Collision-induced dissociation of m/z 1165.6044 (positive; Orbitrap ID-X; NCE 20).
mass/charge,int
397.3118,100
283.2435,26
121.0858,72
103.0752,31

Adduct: [M+H]+
Formula: C56H92O25
Groups: alcohol, glycoside, steroid-type tetracycle
Name: Glyco-diosgenin
Smiles: CC1CCC2(OC1)OC1CC3C4CC=C5CC(OCCC(COC6OC(CO)C(OC7OC(CO)C(O)C(O)C7O)C(O)C6O)COC6OC(CO)C(OC7OC(CO)C(O)C(O)C7O)C(O)C6O)CCC5(C)C4CCC3(C)C1C2C
